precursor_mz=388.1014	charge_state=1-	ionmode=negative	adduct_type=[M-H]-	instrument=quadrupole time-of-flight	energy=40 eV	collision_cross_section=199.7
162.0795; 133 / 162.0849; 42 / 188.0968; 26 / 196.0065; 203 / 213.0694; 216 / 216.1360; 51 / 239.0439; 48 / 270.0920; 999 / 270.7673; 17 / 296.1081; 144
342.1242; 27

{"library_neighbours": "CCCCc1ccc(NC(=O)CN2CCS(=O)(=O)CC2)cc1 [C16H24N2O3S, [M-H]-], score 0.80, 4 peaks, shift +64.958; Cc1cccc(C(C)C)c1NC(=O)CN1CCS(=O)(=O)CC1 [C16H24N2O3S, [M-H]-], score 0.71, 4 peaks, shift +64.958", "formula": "C15H23N3O5S2", "fragments": "296.1081 C13H18N3O3S-; 270.0920 C11H16N3O3S-; 213.0694 C9H13N2O2S-; 196.0065 C8H6NO3S-; 162.0795 C9H10N2O-", "smiles": "Cc1ccc(NC(=O)CN2CCS(=O)(=O)CC2)cc1S(=O)(=O)N(C)C"}
